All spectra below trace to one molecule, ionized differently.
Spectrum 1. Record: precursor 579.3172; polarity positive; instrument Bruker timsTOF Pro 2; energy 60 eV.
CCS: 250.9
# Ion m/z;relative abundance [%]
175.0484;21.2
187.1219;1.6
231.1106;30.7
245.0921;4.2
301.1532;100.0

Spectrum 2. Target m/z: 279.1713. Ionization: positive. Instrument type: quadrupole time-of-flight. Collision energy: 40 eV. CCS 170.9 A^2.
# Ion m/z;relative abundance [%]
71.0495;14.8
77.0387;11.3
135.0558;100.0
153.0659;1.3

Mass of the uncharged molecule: 278.1640 from 579.3172 as [2M+Na]+, 278.1640 from 279.1713 as [M+H]+.
FORMULA	C15H22N2O3
FRAGMENTS	from the [2M+Na]+ precursor, 301.1532 C15H22N2NaO3+; 245.0921 C13H13N2O3+; 231.1106 C11H16N2NaO2+; 175.0484 C7H8N2NaO2+
SMILES	CC(C)(C)n1nc(C(=O)OC2CCOC2)cc1C1CC1
